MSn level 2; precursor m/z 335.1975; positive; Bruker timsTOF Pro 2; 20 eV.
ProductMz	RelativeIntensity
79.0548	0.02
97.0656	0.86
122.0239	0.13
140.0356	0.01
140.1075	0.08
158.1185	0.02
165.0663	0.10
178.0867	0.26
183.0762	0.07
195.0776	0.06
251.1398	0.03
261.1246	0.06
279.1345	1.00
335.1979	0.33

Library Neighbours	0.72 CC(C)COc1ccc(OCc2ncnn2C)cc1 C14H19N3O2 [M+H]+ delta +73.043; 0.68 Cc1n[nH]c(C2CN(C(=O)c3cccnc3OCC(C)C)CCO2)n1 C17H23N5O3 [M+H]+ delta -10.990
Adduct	[M+H]+
Neutral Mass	334.1893
Formula	C18H26N2O4
Neutral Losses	C4H8 (butene) to 279.1345
Rdbe	7
Smiles	CC(C)COc1ncccc1C(=O)N1CCOC2(CCCOC2)C1
